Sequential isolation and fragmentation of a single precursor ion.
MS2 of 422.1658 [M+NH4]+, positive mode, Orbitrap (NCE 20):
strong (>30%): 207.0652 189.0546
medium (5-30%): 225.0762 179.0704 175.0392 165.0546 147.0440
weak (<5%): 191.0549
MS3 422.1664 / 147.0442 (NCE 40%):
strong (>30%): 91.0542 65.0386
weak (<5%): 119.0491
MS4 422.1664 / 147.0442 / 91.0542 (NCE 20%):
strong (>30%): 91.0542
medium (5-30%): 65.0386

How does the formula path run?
C17H28NO11+, minus C8H21NO9 gives C9H7O2+, minus C2O2 gives C7H7+
1. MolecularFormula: C17H24O11
2. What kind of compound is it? Lipids and lipid-like molecules > Prenol lipids > Terpene glycosides
3. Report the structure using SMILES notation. COC(=O)C1=COC(OC2OC(CO)C(O)C(O)C2O)C2C(CO)=CCC12O
4. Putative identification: Theviridoside
5. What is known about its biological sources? Thevetia peruviana, Recordia reitzii, Lantana camara and others
